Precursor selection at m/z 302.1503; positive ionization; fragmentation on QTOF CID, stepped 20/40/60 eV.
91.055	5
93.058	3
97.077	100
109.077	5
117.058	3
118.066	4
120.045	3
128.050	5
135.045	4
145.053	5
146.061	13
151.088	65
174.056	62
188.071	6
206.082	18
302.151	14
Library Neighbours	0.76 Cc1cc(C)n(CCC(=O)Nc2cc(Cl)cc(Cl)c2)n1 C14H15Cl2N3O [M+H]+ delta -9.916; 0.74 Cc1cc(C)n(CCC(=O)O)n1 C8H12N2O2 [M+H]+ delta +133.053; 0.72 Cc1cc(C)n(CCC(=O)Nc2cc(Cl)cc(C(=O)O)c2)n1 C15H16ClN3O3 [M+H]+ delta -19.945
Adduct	[M+H]+
Neutral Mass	301.1426
Formula	C16H19N3O3
Fragments	206.082 C11H12NO3+, 174.056 C10H8NO2+, 151.088 C8H11N2O+, 146.061 C9H8NO+, 97.077 C5H9N2+
Name	methyl 3-[3-(3,5-dimethyl-1H-pyrazol-1-yl)propanamido]benzoate
Smiles	c1(NC(=O)CCn2nc(C)cc2C)cccc(C(=O)OC)c1
